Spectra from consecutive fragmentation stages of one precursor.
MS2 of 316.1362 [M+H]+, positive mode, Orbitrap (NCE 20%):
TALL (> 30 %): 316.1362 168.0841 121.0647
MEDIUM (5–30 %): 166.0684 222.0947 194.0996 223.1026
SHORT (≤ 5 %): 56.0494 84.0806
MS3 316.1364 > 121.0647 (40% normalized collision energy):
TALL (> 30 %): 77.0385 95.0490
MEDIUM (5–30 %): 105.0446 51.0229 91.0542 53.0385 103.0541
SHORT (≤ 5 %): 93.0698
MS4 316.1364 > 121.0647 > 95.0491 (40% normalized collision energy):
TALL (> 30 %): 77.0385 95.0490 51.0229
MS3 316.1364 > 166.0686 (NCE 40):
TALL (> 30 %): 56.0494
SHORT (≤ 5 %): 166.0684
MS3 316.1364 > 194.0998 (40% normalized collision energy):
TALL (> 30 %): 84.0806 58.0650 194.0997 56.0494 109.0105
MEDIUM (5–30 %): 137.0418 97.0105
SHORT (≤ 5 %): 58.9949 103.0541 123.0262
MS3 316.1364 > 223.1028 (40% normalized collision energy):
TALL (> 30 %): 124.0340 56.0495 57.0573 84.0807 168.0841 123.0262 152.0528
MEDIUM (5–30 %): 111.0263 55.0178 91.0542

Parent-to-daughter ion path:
C18H22NO2S+ -(C10H13NOS)-> C8H9O+ -(C2H2)-> C6H7O+
C18H22NO2S+ -(C9H10O2)-> C9H12NS+
C18H22NO2S+ -(C7H6O2)-> C11H16NS+
C18H22NO2S+ -(C6H5O)-> C12H17NOS+
{"formula": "C18H21NO2S", "smiles": "CC(Oc1ccccc1)C(=O)N1CCC(c2ccsc2)CC1"}
